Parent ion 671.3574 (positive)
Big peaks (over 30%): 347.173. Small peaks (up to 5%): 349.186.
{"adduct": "[2M+Na]+", "neutral_mass": "324.1838", "formula": "C20H24N2O2", "rdbe": "10", "instrument": "Bruker timsTOF Pro 2", "collision_energy": "60 eV", "ccs": "266.5"}
